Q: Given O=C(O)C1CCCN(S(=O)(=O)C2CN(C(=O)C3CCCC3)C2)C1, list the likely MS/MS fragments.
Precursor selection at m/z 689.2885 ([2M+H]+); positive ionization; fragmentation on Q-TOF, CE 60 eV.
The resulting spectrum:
big peaks [> 30 %]: 249.0906 [C9H17N2O4S+]; 142.0862; 168.1020; 130.0872 [C6H12NO2+] | mid-size peaks [5–30 %]: 185.1292; 156.1021; 69.0699 [C5H9+]; 97.0650 [C6H9O+] | small peaks [≤ 5 %]: 170.1171
